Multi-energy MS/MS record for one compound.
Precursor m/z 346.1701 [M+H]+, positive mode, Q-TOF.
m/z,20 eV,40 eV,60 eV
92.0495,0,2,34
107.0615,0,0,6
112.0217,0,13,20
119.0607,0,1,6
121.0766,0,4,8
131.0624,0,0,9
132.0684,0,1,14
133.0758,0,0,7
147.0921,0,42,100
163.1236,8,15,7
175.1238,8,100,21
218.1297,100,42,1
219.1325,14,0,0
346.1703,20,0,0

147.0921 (C9H11N2+) becomes the base peak at high energy, while 218.1297 (C12H16N3O+) holds that role at low energy.
{"fragments": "218.1297 C12H16N3O+, 175.1238 C11H15N2+, 163.1236 C10H15N2+, 147.0921 C9H11N2+, 132.0684 C8H8N2+, 112.0217 C5H6NS+, 92.0495 C6H6N+", "formula": "C17H23N5OS", "smiles": "CC(NC(=O)NCc1cccnc1N1CCCCC1)c1nccs1"}
